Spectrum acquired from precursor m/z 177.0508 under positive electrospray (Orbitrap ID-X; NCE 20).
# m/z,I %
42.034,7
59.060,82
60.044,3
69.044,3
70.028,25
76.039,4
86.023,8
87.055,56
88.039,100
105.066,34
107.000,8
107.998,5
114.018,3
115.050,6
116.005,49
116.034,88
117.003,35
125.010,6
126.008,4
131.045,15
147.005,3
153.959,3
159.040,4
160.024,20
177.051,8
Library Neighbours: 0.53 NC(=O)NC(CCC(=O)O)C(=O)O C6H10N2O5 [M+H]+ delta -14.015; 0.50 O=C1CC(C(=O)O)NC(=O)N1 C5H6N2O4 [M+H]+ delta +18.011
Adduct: [M+H]+
Formula: C5H8N2O5
Rdbe: 3
Class: Amino acids, peptides, and analogues
Np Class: Amino acids and Peptides; Small peptides
Name: Dencichin
Smiles: NC(CNC(=O)C(=O)O)C(=O)O
Main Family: Fabaceae
